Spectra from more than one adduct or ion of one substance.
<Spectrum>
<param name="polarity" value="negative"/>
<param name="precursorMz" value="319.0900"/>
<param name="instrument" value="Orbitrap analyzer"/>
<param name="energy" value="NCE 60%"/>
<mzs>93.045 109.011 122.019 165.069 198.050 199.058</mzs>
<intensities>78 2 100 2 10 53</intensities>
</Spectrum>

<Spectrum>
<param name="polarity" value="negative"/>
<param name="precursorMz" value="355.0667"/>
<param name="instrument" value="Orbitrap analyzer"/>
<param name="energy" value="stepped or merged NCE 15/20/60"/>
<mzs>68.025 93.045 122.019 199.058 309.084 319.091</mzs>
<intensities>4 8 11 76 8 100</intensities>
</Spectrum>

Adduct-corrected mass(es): 320.0973 from 319.0900 as [M-H]-; 320.0973 from 355.0667 as [M+Cl]-.
Q: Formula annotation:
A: C19H16N2OS
Q: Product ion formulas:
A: from the [M+Cl]- precursor, 319.091 C19H15N2OS-, 199.058 C13H11S-, 122.019 C7H6S-, 93.045 C5H5N2-
Q: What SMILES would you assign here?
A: O=C(Nc1ccncc1)C(Sc1ccccc1)c1ccccc1
